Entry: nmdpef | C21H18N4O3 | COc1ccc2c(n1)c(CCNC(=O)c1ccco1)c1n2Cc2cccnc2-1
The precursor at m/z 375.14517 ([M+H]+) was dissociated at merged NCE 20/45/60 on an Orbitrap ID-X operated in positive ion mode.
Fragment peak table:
≤ 5 %:
205.07666	221.09535
5–30 %:
231.07994	232.08778	248.08273	375.14545
> 30 %:
249.09037	264.11386
